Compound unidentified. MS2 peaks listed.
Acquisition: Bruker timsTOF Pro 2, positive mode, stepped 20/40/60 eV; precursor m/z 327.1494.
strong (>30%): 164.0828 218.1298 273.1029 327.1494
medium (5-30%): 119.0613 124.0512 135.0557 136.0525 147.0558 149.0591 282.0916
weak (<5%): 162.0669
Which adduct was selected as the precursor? [M+H]+. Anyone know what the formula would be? C14H22N4O3S. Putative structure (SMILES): CCNS(=O)(=O)C1CCN(c2nccnc2OC2CCC2)C1.
